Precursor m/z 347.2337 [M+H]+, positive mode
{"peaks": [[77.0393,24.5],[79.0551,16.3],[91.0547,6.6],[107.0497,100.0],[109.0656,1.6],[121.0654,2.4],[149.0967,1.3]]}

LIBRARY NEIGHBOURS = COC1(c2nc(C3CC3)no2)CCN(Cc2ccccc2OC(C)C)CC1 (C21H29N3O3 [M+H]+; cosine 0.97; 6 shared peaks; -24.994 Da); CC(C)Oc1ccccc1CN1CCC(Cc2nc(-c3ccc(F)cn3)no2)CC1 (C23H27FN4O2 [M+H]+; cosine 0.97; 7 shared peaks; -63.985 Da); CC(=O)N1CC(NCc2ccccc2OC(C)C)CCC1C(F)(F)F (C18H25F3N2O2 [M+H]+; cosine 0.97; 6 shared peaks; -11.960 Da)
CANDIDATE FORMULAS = C20H30N2O3 (+2.3 ppm), C15H31ClN6O (+4.7 ppm), C20H30F4 (-5.6 ppm), C13H27FN8O2 (+6.7 ppm), C15H28F2N6O (-8.2 ppm); 19 CHNOPSFCl formulas within 10 ppm
FORMULA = C20H30N2O3
GROUPS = amide; methoxy; tertiary amine; benzene ring; pyrrolidine
SMILES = N1(C(=O)C2CC(OC)CN2Cc2ccccc2OC(C)C)CCCC1
NAME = (2S,4S)-4-methoxy-1-{[2-(propan-2-yloxy)phenyl]methyl}-2-(pyrrolidine-1-carbonyl)pyrrolidine
INSTRUMENT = Bruker timsTOF Pro 2
COLLISION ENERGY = 60 eV
CCS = 180.4
